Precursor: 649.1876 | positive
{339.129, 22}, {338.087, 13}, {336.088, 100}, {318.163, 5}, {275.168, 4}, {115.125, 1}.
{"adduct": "[2M+Na]+", "formula": "C14H19NO5S", "instrument": "Bruker timsTOF Pro 2", "collision_energy": "40 eV", "ccs": "244.8"}
